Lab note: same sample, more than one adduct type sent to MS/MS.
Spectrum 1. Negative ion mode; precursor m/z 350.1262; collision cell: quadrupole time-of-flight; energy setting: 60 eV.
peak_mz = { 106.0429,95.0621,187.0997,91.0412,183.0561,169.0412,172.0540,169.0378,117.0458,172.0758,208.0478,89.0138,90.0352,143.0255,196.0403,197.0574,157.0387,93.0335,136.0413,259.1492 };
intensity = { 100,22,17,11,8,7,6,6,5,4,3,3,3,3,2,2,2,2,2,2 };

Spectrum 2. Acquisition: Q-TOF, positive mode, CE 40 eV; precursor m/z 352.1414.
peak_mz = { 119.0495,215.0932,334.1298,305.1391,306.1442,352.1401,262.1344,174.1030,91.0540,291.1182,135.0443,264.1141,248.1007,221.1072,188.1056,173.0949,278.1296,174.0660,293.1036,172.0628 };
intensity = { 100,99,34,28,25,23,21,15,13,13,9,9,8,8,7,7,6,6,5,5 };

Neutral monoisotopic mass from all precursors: 351.1335 from 350.1262 as [M-H]-, 351.1341 from 352.1414 as [M+H]+.
MolecularFormula:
C18H17N5O3
Note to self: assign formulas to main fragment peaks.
from the [M-H]- precursor, 187.0997 C10H11N4-; 117.0458 C7H5N2-; 95.0621 C5H7N2-; 89.0138 C5HN2-
Compound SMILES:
Cc1cc(C)n(-c2ccc(NC(=O)c3cccc([N+](=O)[O-])c3C)cn2)n1
